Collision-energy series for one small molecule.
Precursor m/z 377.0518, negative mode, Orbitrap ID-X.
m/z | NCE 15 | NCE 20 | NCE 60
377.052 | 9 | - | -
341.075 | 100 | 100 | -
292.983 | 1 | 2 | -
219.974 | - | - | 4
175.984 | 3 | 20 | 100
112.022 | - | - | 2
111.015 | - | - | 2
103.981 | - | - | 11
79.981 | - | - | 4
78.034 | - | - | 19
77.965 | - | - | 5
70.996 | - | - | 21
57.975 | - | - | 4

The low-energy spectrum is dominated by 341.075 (C13H17N4O3S2-), the high-energy spectrum by 175.984 (C5H6NO2S2-).
ADDUCT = [M+Cl]-
FORMULA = C13H18N4O3S2
SMILES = Cc1cc(S(N)(=O)=O)sc1C(=O)NCCCn1ccnc1C
